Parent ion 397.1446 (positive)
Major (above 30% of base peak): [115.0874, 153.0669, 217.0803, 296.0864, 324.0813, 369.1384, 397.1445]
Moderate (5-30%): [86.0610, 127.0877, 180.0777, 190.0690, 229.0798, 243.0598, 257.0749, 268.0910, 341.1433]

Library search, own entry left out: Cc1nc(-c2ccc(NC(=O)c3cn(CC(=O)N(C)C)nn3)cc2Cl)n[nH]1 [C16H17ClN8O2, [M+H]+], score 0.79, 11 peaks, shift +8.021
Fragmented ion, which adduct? [M+H]+
Which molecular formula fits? C19H20N6O2S
The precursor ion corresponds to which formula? C19H21N6O2S+
Main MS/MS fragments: 243.0598 C13H11N2OS+, 217.0803 C12H13N2S+, 86.0610 C4H8NO+
Write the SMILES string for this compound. CN(C)C(=O)Cn1cc(C(=O)Nc2nc(-c3ccc4c(c3)CCC4)cs2)nn1
MS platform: Bruker timsTOF Pro 2
Which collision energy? 20 eV
CCS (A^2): 206.4
